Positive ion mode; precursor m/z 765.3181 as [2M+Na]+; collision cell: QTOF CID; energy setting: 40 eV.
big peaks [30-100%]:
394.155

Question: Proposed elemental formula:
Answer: C20H22FN3O3
